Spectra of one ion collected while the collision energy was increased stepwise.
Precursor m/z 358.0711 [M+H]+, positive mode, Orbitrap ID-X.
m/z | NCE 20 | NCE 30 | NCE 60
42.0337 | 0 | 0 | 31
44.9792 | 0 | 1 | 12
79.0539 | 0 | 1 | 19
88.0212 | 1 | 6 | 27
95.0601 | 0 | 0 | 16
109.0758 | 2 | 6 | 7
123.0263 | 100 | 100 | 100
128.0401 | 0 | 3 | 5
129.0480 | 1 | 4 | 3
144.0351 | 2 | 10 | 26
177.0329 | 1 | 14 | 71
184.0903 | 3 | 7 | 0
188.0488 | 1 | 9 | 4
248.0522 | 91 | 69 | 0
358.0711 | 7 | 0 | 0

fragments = 248.0522 C8H14N3O2S2+; 123.0263 C7H7S+; 95.0601 C5H7N2+; 88.0212 C3H6NS+; 44.9792 CHS+; 42.0337 C2H4N+
formula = C14H19N3O2S3
smiles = S(=O)(=O)(c1cn(C)c(C)n1)N1CCSC(c2cccs2)CC1
